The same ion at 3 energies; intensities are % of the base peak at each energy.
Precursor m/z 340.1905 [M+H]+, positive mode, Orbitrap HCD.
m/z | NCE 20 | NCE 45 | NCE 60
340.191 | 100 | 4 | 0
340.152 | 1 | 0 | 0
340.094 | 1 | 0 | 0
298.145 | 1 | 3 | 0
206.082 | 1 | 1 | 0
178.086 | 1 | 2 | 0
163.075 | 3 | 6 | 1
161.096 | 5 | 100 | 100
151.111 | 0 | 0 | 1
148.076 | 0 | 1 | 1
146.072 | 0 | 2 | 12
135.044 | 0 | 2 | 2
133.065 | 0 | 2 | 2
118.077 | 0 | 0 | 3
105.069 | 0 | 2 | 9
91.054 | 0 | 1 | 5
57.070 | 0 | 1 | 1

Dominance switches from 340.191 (C21H26NO3+) to 161.096 (C11H13O+) across the collision energy range.
1. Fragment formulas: 161.096 C11H13O+, 146.072 C10H10O+
2. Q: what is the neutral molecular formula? C21H25NO3
3. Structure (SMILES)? CCCc1cc2c(cc1NC(=O)c1ccc(C(C)(C)C)cc1)OCO2
4. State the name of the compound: 4-tert-butyl-N-(6-propyl-1,3-benzodioxol-5-yl)benzamide
